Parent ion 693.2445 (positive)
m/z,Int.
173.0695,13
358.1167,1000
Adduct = [2M+Na]+
Formula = C19H17N3O3
Precursor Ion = C38H34N6NaO6+
Rdbe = 13
Smiles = NC(=O)C(NC(=O)Cc1cc2ccccc2[nH]c1=O)c1ccccc1
Name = 2-[2-(2-oxo-1,2-dihydroquinolin-3-yl)acetamido]-2-phenylacetamide
Instrument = Bruker timsTOF Pro 2
Collision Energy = 20/40/60 eV combined
Ccs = 258.1
